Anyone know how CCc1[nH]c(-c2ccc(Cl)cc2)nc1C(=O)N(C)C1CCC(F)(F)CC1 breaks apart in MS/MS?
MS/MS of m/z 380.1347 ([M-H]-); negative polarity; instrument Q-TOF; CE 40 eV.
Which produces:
strong (>30%): 205.054 [C11H10ClN2-] 262.076 [C13H13ClN3O-] 360.129 [C19H20ClFN3O-] 380.135 [C19H21ClF2N3O-]
medium (5-30%): 190.030 288.092 [C15H15ClN3O-]
weak (<5%): 203.038 [C11H8ClN2-] 225.091 [C13H11N3O-]
CCS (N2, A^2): 191.6
